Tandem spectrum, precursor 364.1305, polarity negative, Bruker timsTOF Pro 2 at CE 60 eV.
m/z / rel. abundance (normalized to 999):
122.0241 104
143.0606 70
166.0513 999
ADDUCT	[M-H]-
NEUTRAL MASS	365.1376
CANDIDATE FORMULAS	C13H24F4NO4P (-0.4 ppm), C20H19N3O4 (+0.6 ppm), C14H28N3O2PS2 (+4.7 ppm), C14H27ClF3NO2S (-6.9 ppm); 87 CHNOPSFCl formulas within 10 ppm
FORMULA	C20H19N3O4
RDBE	13
GROUPS	amide, imide, benzene ring, pyridine
SMILES	CC(C(=O)Nc1ccc2ccccc2n1)N1C(=O)C2C3CCC(O3)C2C1=O
